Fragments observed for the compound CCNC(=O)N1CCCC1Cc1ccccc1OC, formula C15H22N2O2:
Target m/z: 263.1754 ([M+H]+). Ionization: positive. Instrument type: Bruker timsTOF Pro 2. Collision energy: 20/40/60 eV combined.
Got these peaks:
30-100%: 91.055 [C7H7+], 121.065 [C8H9O+], 192.139 [C12H18NO+]. 5-30%: 175.112 [C12H15O+], 218.118 [C13H16NO2+], 263.176 [C15H23N2O2+]. 0-5%: 93.070 [C7H9+], 147.080 [C10H11O+].
Ion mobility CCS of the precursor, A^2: 160.8
